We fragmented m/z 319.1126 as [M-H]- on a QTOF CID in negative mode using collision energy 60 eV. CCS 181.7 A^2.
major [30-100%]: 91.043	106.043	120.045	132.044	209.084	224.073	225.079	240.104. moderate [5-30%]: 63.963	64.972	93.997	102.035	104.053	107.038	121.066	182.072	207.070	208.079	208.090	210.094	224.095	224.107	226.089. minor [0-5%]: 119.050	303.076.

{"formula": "C16H20N2O3S", "groups": "methoxy, aniline nitrogen, sulfonamide, benzene ring", "name": "4-{[(3-methoxy-4-methylphenyl)methyl]amino}-N-methylbenzene-1-sulfonamide", "smiles": "CNS(=O)(=O)c1ccc(NCc2ccc(C)c(OC)c2)cc1"}
